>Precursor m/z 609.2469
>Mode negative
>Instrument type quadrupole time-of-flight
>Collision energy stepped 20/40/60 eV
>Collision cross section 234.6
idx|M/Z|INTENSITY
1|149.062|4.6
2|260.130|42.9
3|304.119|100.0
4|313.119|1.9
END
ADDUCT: [2M-H]-
NEUTRAL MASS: 305.1263
FORMULA: C16H19NO5
GROUPS: carboxylic acid, amide, benzene ring, piperidine
NAME: 1-(3,4-dihydro-2H-1,5-benzodioxepine-7-carbonyl)piperidine-3-carboxylic acid
SMILES: O=C(O)C1CCCN(C(=O)c2ccc3c(c2)OCCCO3)C1
